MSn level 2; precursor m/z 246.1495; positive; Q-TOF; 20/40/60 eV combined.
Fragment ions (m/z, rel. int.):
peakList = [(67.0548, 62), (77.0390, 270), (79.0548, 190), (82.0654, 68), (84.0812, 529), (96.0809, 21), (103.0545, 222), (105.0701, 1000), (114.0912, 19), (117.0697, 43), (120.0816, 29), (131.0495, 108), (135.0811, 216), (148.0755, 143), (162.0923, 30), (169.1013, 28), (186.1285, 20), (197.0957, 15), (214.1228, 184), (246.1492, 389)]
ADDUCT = [M+H-CH3OH]+
FORMULA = C16H23NO3
SMILES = COCc1cccc(CC(=O)NC2CCC2COC)c1
